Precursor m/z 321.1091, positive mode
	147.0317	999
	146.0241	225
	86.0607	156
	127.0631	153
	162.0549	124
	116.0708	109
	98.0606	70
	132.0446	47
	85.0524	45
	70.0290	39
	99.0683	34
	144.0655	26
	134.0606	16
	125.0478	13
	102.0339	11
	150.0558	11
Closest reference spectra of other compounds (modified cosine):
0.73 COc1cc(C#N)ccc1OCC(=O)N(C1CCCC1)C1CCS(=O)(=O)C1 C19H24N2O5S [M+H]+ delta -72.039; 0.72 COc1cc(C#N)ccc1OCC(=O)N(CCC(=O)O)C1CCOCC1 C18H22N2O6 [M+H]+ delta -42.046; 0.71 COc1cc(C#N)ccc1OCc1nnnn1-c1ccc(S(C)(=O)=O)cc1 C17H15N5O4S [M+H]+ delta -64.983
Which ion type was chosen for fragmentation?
[M+H]+
What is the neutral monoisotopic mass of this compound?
320.1008
Suggest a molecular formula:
C15H16N2O6
Can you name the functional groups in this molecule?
carboxylic acid, amide, methoxy, nitrile, benzene ring, morpholine
Putative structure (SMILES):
COc1cc(C#N)ccc1OCC(=O)N1CCOCC1C(=O)O
Instrument:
Bruker timsTOF Pro 2
CE:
40 eV
CCS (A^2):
177.0
